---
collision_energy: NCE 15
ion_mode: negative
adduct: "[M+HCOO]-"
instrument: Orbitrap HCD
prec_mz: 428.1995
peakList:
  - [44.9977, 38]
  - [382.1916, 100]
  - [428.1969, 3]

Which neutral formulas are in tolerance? C13H29N5O8 (-0.8 ppm), C22H26FN3O2 (+1.0 ppm), C14H30FN5O4S (+2.7 ppm); 28 CHNOPSFCl formulas within 5 ppm. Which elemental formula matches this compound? C22H26FN3O2. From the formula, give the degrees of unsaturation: 11. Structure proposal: Cc1c(F)cc(C(=O)NC2CC2)cc1-c1ccc(C(=O)NCC(C)(C)C)cn1. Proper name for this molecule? Losmapimod.
